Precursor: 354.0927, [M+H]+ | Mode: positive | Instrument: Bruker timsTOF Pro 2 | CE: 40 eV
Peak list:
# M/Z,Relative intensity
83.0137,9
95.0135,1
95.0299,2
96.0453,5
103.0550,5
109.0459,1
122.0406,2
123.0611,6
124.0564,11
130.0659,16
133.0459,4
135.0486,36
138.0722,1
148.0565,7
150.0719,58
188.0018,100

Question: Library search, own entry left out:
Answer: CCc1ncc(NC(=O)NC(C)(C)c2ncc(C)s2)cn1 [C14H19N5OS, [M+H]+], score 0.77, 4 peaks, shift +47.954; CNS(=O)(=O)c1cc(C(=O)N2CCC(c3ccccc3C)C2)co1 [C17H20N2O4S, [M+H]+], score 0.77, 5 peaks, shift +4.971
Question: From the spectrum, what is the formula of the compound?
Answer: C15H16FN3O4S
Question: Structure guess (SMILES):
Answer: CNS(=O)(=O)c1cc(C(=O)N2CC(Nc3ccc(F)cc3)C2)co1
